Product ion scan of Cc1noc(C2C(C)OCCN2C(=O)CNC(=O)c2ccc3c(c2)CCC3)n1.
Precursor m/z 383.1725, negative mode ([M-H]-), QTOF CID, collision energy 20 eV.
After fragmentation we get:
141.0670/64 | 200.0716/85 | 218.0828/1000 | 261.1251/51 | 383.1733/127
